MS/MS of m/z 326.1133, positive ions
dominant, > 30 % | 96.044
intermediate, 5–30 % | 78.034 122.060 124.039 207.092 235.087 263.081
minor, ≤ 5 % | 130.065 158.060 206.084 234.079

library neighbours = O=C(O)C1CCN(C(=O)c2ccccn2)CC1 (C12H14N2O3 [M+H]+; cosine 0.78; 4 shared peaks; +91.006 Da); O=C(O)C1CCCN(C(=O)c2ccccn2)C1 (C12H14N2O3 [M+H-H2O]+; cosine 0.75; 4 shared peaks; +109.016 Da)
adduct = [M+H]+
candidate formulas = C17H15N3O4 (-0.7 ppm), C10H17F6N3S (+4.0 ppm), C8H14F3N9S (+4.7 ppm), C18H11N7 (-4.8 ppm); 29 CHNOPSFCl formulas within 5 ppm
formula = C17H15N3O4
precursor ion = C17H16N3O4+
fragments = 263.081 C16H11N2O2+; 235.087 C15H11N2O+; 78.034 C5H4N+
rdbe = 12
smiles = NC(=O)CN1C(=O)C(O)(CC(=O)c2ccccn2)c2ccccc21
instrument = Orbitrap ID-X
collision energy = NCE 60
